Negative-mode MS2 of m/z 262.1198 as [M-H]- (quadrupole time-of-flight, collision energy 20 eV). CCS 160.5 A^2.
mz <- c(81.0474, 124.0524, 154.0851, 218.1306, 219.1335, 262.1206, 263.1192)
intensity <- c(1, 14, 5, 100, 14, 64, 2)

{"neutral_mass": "263.1270", "candidate_formulas": "C13H17N3O3 (+0.3 ppm), C8H18ClN7O (+3.6 ppm), C12H22ClNO3 (-6.6 ppm); 11 CHNOPSFCl formulas within 10 ppm", "formula": "C13H17N3O3", "fragments": "218.1306 C12H16N3O-; 124.0524 C5H6N3O-", "neutral_losses": "CO2 (carbon dioxide) to 218.1306", "smiles": "Cc1nc(C(=O)N2CCC3(C(=O)O)CCCC23)c[nH]1"}
